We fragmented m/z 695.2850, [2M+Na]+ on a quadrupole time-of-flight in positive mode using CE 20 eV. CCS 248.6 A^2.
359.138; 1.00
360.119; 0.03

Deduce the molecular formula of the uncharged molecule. C17H21FN2O4
Rings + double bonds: 8
